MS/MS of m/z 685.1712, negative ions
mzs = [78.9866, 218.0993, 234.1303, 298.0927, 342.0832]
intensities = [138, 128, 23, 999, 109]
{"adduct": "[2M-H]-", "neutral_mass": "343.0890", "formula": "C15H18FNO5S", "rdbe": "7", "smiles": "CS(=O)(=O)Cc1ccc(F)cc1CNC(=O)C1(C(=O)O)CCC1", "instrument": "Bruker timsTOF Pro 2", "collision_energy": "40 eV", "ccs": "241.5"}
